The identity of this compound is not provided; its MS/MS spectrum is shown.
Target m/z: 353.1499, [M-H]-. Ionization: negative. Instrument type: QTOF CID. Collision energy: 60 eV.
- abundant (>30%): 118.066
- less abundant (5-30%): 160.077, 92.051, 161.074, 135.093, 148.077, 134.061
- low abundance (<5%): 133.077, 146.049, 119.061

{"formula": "C20H22N2O4", "name": "4-(2-{[1-(3-acetamidophenyl)ethyl]carbamoyl}ethyl)benzoic acid", "smiles": "CC(=O)Nc1cccc(C(C)NC(=O)CCc2ccc(C(=O)O)cc2)c1"}
